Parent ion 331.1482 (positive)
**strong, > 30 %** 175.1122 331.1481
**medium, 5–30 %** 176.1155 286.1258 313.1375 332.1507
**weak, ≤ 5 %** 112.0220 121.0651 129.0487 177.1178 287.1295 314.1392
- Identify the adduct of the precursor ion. [M+H]+
- What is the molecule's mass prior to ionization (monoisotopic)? 330.1402
- Formula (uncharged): C18H22N2O2S
- Give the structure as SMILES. c1cc(OC)cc(C2(C(=O)NCc3csc(C)n3)CCCC2)c1
- What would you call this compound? 1-(3-methoxyphenyl)-N-[(2-methyl-1,3-thiazol-4-yl)methyl]cyclopentane-1-carboxamide
- Instrument: Bruker timsTOF Pro 2
- CE: 20 eV
- CCS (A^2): 180.5
